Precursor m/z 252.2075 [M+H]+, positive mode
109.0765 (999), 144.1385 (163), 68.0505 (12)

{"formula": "C14H25N3O", "fragments": "144.1385 C8H18NO+, 109.0765 C6H9N2+", "smiles": "Cc1n[nH]c(C)c1CNCC1CCOC1C(C)C", "instrument": "Bruker timsTOF Pro 2", "collision_energy": "20/40/60 eV combined", "ccs": "242.2"}
